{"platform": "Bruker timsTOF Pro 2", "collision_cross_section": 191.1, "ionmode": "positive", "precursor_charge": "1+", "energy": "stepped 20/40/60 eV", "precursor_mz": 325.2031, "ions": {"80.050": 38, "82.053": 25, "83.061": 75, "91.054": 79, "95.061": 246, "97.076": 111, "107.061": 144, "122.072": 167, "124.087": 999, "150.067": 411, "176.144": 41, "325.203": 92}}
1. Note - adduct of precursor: [M+H]+
2. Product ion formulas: 150.067 C7H8N3O+, 124.087 C6H10N3+, 122.072 C6H8N3+, 107.061 C6H7N2+, 95.061 C5H7N2+
3. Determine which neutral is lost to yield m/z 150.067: C12H17N
4. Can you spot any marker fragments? 91.054 = benzyl/tropylium
5. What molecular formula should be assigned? C19H24N4O
6. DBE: 10
7. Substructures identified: urea, benzene ring, pyrimidine
8. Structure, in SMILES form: Cc1nccc(CNC(=O)NC2CCC(c3ccccc3)CC2)n1
